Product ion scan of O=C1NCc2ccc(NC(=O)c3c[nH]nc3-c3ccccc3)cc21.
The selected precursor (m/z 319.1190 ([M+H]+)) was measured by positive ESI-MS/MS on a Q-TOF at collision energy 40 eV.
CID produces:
over 30%:
171.0559 [C10H7N2O+]
5 to 30%:
144.0450 [C9H6NO+]	106.0654 [C7H8N+]	149.0717 [C8H9N2O+]
up to 5%:
116.0503 [C8H6N+]	120.0448 [C7H6NO+]	145.0768 [C9H9N2+]
Ion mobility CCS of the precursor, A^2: 181.5
